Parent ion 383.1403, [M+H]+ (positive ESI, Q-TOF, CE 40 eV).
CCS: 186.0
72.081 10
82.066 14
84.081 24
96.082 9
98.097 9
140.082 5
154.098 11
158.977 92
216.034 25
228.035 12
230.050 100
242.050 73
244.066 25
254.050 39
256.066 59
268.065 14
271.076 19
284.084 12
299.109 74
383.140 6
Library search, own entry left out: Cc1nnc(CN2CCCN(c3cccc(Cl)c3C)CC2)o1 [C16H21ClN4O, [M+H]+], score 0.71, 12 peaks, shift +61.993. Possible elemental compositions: C18H24Cl2N4O (+0.8 ppm), C18H26ClF3OS (-3.9 ppm), C13H18N8O6 (-5.0 ppm), C12H22F4N2O7 (-8.6 ppm); 131 CHNOPSFCl formulas within 10 ppm. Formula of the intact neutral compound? C18H24Cl2N4O. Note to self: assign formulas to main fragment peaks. 299.109 C15H21Cl2N2+, 256.066 C13H16Cl2N+, 242.050 C12H14Cl2N+, 230.050 C11H14Cl2N+, 158.977 C7H5Cl2+. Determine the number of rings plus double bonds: 8. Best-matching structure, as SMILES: Cc1nc(CN2CCCN(CCCc3c(Cl)cccc3Cl)CC2)no1.
